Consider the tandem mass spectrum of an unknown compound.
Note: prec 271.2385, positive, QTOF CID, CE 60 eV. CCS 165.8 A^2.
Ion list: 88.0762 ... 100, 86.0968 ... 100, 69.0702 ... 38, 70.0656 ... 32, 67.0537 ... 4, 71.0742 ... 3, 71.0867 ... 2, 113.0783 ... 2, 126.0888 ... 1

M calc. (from [M+H]+): 271.2385 - 1.0073 = 270.2312 Da
Which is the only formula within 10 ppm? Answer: C15H30N2O2 (+1.8 ppm, RDBE 2).
The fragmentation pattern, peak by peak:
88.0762 C4H10NO+, loss of C11H21NO
86.0968 C5H12N+, loss of C10H19NO2
71.0742 C4H9N+, loss of C11H22NO2
70.0656 C4H8N+, loss of C11H23NO2
69.0702 C5H9+, loss of C10H22N2O2
67.0537 C5H7+, loss of C10H24N2O2
Explained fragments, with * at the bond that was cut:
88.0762 *N1CCOCC1
86.0968 *NCC(*)(C)CC
69.0702 *CC(C)(C)C
67.0537 *CC(*)(C)CC
The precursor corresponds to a C15H30N2O2 species with structure CCC(C)(CNC(=O)CC(C)(C)C)N1CCOCC1.
